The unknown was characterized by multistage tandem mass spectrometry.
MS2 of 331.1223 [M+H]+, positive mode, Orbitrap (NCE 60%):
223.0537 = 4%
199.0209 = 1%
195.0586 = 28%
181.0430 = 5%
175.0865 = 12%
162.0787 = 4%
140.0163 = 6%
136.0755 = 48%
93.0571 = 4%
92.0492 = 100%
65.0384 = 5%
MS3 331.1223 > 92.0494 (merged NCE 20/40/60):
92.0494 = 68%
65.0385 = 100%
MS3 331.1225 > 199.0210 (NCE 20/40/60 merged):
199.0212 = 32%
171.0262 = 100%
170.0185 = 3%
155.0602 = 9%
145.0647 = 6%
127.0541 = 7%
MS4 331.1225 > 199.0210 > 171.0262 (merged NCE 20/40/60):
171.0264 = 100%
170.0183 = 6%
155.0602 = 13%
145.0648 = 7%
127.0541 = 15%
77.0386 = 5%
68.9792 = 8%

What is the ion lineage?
C16H19N4O2S+ -(C10H13N3O2S)-> C6H6N+
1. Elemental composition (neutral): C16H18N4O2S
2. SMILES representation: c12nc(CC)cc(=O)n1C(CC(=O)NCc1ccncc1)CS2
